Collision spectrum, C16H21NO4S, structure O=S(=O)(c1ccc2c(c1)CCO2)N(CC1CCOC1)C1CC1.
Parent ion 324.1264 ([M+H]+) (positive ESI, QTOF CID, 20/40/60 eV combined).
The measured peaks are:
above 30% of base peak | 183.0116 [C8H7O3S+] 119.0495 [C8H7O+] 91.0545 [C7H7+] 135.0445
5-30% | 324.1270 [C16H22NO4S+] 254.0850 [C12H16NO3S+] 167.0164 [C8H7O2S+] 70.0652 [C4H8N+]
Collision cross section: 167.1
